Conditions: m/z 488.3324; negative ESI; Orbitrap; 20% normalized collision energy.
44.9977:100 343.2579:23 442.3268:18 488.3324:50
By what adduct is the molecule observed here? [M+HCOO]-. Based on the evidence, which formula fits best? C23H45N3O5. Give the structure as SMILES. CC(C)(C)NC(=O)N(CCCCCCN1CC(O)C(O)C(O)C1CO)C1CCCCC1.
